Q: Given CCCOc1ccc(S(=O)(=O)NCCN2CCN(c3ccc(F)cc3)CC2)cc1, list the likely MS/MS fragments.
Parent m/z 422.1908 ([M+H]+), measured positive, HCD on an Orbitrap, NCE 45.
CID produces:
| m/z | rel. int. | ion |
|---|---|---|
| 84.081 | 100 | C5H10N+ |
| 193.114 | 82 | C11H14FN2+ |
| 150.071 | 70 | C9H9FN+ |
| 207.129 | 63 | C12H16FN2+ |
| 199.042 | 57 | C9H11O3S+ |
| 422.191 | 29 | C21H29FN3O3S+ |
| 178.090 | 28 |  |
| 242.085 | 23 | C11H16NO3S+ |
| 156.995 | 16 | C6H5O3S+ |
| 122.040 | 13 | C7H5FN+ |
| 70.065 | 11 | C4H8N+ |
| 163.087 | 10 |  |
| 109.028 | 10 |  |
| 181.114 | 9 | C10H14FN2+ |
| 56.049 | 6 | C3H6N+ |
| 138.071 | 6 | C8H9FN+ |
| 285.127 | 5 |  |
| 177.082 | 5 | C10H10FN2+ |
| 153.091 | 4 |  |
| 151.076 | 3 |  |
